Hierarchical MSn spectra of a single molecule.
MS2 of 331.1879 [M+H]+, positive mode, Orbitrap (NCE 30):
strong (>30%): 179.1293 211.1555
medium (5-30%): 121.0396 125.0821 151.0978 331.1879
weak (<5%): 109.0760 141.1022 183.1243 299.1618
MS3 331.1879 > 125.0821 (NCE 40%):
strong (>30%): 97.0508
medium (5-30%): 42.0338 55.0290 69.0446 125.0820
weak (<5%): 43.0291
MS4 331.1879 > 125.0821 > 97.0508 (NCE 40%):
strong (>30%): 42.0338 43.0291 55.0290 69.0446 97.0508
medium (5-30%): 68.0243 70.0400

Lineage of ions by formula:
C16H23N6O2+ -(C11H14N2O2)-> C5H9N4+ -(C2H4)-> C3H5N4+
FORMULA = C16H22N6O2
SMILES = c1cccnc1NC(=O)c1nnc(N2CCC(OC)CC2)n1CC
